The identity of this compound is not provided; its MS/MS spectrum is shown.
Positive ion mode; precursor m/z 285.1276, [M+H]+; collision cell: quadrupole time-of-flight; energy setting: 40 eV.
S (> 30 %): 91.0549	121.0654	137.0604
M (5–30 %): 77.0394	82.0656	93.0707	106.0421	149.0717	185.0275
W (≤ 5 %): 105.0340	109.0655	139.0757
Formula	C13H20N2O3S
Smiles	COc1ccc(S(=O)(=O)N2CCC(CN)C2)cc1C
